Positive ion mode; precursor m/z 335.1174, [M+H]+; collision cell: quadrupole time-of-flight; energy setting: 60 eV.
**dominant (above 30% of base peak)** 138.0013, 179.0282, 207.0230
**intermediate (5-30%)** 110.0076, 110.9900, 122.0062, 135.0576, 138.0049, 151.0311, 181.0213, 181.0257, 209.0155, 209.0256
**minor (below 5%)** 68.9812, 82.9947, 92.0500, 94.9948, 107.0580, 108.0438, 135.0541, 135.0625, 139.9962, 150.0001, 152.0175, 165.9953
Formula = C15H18N4O3S
Smiles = CC(=O)N1CCN(C(=O)c2sc3ncn(C)c(=O)c3c2C)CC1
Name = 6-(4-acetylpiperazine-1-carbonyl)-3,5-dimethyl-3H,4H-thieno[2,3-d]pyrimidin-4-one
